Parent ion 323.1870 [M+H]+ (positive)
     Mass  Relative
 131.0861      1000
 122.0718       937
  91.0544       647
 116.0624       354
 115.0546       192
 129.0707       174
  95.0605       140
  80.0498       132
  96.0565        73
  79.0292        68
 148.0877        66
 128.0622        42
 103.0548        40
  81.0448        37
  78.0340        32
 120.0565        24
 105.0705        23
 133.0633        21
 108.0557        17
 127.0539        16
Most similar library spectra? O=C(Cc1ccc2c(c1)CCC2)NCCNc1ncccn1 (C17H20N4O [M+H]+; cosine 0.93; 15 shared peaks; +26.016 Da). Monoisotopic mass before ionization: 322.1794. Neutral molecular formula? C19H22N4O. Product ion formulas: 131.0861 C10H11+; 122.0718 C6H8N3+; 116.0624 C9H8+; 115.0546 C9H7+; 91.0544 C7H7+. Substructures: amide; benzene ring; piperazine; pyrimidine. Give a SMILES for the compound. O=C(Cc1ccc2c(c1)CCC2)N1CCN(c2ncccn2)CC1. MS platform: Bruker timsTOF Pro 2. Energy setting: 60 eV. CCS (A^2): 180.9.
